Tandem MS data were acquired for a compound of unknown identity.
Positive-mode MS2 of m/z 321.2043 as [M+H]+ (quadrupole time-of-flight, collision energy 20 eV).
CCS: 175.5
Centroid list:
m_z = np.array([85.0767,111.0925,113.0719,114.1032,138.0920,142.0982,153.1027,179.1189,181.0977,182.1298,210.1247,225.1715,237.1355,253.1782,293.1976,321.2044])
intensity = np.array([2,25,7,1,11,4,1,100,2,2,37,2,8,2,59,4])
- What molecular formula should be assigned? C15H24N6O2
- Detected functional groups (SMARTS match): amide, piperazine
- Identify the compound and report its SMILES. CC(C)(C)c1nnnn1CC(=O)N1CCN(C(=O)C2CC2)CC1
